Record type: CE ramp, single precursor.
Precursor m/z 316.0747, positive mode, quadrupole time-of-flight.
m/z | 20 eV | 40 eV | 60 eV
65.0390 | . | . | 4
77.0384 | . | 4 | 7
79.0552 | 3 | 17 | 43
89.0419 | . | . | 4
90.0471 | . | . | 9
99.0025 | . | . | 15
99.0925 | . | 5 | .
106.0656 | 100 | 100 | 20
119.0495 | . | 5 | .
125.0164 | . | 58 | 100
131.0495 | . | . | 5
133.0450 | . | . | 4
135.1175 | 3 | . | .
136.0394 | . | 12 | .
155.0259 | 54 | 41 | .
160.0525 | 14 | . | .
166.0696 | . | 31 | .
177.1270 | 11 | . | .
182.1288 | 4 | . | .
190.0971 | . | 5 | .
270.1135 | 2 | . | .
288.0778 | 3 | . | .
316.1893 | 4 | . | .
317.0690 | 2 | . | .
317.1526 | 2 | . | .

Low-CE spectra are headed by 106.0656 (C7H8N+); high-CE spectra are headed by 125.0164 (C7H6Cl+).
{"adduct": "[M+H-NH3]+", "formula": "C17H17ClN2O3", "smiles": "COc1ccc(Cl)cc1CC(=O)NC(C(N)=O)c1ccccc1"}
